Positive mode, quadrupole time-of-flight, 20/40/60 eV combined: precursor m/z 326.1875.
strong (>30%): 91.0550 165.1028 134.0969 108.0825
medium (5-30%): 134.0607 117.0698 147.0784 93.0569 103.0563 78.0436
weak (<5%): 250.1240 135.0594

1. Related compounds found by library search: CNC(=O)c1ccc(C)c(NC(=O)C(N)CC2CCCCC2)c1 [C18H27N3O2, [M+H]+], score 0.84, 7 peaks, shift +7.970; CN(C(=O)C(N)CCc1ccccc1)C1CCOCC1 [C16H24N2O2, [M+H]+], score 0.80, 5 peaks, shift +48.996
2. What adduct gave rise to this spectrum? [M+H]+
3. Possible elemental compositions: C17H28NO3P (-1.4 ppm), C11H25ClFN7O (+2.8 ppm), C19H23N3O2 (+3.7 ppm); 26 CHNOPSFCl formulas within 10 ppm
4. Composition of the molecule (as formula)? C19H23N3O2
5. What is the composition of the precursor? C19H24N3O2+
6. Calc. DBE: 10
7. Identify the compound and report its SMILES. CNC(=O)c1ccc(NC(=O)C(N)CCc2ccccc2)c(C)c1
